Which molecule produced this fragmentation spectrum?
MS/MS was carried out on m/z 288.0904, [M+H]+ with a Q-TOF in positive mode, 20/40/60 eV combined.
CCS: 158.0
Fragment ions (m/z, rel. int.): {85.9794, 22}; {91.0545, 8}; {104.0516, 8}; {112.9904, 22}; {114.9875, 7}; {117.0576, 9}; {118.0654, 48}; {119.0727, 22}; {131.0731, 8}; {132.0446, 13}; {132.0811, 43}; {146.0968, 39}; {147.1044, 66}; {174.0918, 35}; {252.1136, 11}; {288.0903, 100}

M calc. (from [M+H]+): 288.0904 - 1.0073 = 287.0831 Da
10 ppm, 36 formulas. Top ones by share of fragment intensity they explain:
C11H15FN3O3P -1.3 ppm, 93%
C15H14ClN3O +2.0 ppm, 96%
C14H14N3O2P +2.6 ppm, 93%
Annotation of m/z 252.1136 as C15H14N3O+ requires C15H14ClN3O; C14H14N3O2P cannot supply it.
Chosen: C15H14ClN3O. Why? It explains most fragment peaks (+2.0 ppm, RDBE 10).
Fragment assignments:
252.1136 C15H14N3O+, loss of hydrogen chloride (ClH)
174.0918 C11H12NO+, loss of C4H3ClN2
147.1044 C10H13N+, loss of C5H2ClN2O
146.0968 C10H12N+, loss of C5H3ClN2O
132.0811 C9H10N+, loss of C6H5ClN2O
132.0446 C8H6NO+, loss of C7H9ClN2
119.0727 C8H9N+, loss of C7H6ClN2O
118.0654 C8H8N+, loss of C7H7ClN2O
112.9904 C4H2ClN2+, loss of C11H13NO
Possible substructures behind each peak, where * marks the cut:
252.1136 *c1cncnc1C(=O)N1CCCCc2ccccc21
174.0918 *C(=O)N1CCCCc2ccccc21
147.1044 *N1CCCCc2ccccc21
146.0968 *N1CCCCc2ccccc21
Structure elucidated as O=C(c1ncncc1Cl)N1CCCCc2ccccc21; its formula is C15H14ClN3O.
